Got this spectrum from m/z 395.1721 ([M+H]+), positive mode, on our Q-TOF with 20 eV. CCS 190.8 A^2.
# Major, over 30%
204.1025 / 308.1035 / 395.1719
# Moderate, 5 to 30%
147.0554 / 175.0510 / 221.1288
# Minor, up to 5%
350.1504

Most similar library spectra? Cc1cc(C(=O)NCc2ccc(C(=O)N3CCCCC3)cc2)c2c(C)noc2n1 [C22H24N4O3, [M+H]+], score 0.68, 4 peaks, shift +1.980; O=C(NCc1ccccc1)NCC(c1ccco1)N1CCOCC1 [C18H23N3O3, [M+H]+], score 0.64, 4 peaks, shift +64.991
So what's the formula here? C21H22N4O4
Give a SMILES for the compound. O=C(Cn1c(=O)[nH]c2ccccc21)NCc1ccc(C(=O)N2CCOCC2)cc1
